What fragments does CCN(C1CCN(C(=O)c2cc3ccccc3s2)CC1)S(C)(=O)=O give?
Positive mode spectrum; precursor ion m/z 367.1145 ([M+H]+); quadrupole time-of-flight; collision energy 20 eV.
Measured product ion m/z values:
peak 110.060 2 = C6H8NO+ | peak 147.027 6 | peak 161.006 89 = C9H5OS+ | peak 163.002 5 | peak 244.079 100 = C14H14NOS+ | peak 246.077 7 | peak 367.115 40 = C17H23N2O3S2+
